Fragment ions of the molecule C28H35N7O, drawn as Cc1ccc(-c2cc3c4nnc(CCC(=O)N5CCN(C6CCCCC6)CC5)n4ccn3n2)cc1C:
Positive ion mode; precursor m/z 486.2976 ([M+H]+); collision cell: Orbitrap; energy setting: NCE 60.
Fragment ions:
Minor [up to 5%]: m/z 55.0539 [C4H7+] 87.0913 [C4H11N2+] 169.1698 [C10H21N2+]
Intermediate [5 to 30%]: m/z 290.1403 [C17H16N5+]
Dominant [over 30%]: m/z 276.1244 [C16H14N5+] 318.1349 [C18H16N5O+]
